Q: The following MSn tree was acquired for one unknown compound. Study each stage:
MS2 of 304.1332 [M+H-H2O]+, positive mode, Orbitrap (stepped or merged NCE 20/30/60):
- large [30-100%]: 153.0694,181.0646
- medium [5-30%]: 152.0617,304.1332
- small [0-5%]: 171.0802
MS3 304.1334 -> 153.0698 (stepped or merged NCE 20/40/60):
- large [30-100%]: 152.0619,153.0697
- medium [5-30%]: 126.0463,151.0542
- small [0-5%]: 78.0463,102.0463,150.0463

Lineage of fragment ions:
C20H18NO2+ -(C8H9NO2)-> C12H9+
formula	C20H19NO3
smiles	CC(O)(CNC(=O)c1ccc(-c2ccccc2)cc1)c1ccco1
